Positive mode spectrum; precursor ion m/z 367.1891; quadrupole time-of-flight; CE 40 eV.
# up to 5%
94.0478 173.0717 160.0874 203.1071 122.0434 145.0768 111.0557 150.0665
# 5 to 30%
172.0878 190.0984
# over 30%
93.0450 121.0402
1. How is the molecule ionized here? [M+H]+
2. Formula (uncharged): C19H22N6O2
3. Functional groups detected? amide; pyrrolidine
4. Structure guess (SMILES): Cc1cnc(C(=O)N2CCC(N(C(=O)c3cnc(C)cn3)C3CC3)C2)cn1
